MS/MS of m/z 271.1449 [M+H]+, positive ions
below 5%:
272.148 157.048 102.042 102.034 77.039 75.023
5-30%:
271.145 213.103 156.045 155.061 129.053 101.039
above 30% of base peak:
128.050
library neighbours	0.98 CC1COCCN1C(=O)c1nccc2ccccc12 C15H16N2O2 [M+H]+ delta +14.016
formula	C16H18N2O2
smiles	CC1COCC(C)N1C(=O)c1nccc2ccccc12
name	1-(3,5-dimethylmorpholine-4-carbonyl)isoquinoline
instrument	Bruker timsTOF Pro 2
collision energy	20/40/60 eV combined
ccs	160.9
